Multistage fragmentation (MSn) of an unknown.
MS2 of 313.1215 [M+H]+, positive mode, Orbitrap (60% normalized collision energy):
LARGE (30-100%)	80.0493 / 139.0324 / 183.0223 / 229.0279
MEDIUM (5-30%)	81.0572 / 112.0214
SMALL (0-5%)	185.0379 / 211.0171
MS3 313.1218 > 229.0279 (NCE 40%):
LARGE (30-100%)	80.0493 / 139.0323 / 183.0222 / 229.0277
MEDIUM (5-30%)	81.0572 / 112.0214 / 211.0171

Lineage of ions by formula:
C14H21N2O4S+ -(C6H12)-> C8H9N2O4S+
{"formula": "C14H20N2O4S", "smiles": "CCOC(=O)c1nc2c(s1)CN(C(=O)OC(C)(C)C)CC2"}
